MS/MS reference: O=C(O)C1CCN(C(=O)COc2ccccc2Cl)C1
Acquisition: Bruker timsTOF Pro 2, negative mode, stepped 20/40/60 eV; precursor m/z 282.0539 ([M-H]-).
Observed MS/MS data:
114.0559;13 <C5H8NO2->,126.0115;3,126.9957;100 <C6H4ClO->,180.0595;3 <C10H11ClN->,184.0170;9 <C8H7ClNO2->,282.0538;54 <C13H13ClNO4->
CCS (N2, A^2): 165.2
